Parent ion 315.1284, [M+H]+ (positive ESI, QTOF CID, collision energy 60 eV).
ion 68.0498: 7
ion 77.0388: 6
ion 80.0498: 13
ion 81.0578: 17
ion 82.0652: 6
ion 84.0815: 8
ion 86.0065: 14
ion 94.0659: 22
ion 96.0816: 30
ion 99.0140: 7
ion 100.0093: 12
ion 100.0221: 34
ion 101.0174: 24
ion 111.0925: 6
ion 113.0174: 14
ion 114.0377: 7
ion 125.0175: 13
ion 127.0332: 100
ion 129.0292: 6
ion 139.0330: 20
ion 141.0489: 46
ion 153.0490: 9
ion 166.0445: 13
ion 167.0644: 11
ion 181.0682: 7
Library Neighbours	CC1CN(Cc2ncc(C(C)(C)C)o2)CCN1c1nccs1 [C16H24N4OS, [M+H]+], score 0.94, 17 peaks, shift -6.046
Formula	C16H18N4OS
Fragments	141.0489 C6H9N2S+; 127.0332 C5H7N2S+; 101.0174 C3H5N2S+; 96.0816 C6H10N+; 94.0659 C6H8N+
Smiles	CC1CN(Cc2nc3ccccc3o2)CCN1c1nccs1
Name	2-{[3-methyl-4-(1,3-thiazol-2-yl)piperazin-1-yl]methyl}-1,3-benzoxazole
